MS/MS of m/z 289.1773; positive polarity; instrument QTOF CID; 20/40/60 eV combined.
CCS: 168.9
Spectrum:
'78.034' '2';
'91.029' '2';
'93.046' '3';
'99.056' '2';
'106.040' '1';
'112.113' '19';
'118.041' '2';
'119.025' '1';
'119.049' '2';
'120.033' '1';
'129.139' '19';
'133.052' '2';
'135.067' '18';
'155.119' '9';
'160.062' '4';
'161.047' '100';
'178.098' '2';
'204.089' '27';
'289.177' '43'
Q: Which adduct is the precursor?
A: [M+H]+
Q: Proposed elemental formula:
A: C14H20N6O
Q: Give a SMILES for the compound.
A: O=C(NCCN1CCCCC1)Nc1nc2ccccn2n1
Q: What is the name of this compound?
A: 1-[2-(piperidin-1-yl)ethyl]-3-{[1,2,4]triazolo[1,5-a]pyridin-2-yl}urea
